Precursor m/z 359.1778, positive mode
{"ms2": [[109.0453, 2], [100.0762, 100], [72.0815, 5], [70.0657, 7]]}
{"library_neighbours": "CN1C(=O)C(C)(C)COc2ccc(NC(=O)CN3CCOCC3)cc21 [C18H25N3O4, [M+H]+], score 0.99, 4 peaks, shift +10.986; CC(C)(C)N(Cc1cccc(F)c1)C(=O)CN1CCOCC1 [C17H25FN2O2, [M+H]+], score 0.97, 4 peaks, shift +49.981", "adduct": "[M+H]+", "formula": "C20H23FN2O3", "fragments": "100.0762 C5H10NO+; 72.0815 C4H10N+; 70.0657 C4H8N+", "groups": "amide, tertiary amine, benzene ring, morpholine, aryl fluoride", "smiles": "Cc1cc(OCc2cccc(F)c2)ccc1NC(=O)C1COCCN1C", "name": "N-{4-[(3-fluorophenyl)methoxy]-2-methylphenyl}-4-methylmorpholine-3-carboxamide", "instrument": "Bruker timsTOF Pro 2", "collision_energy": "60 eV", "ccs": "186.9"}
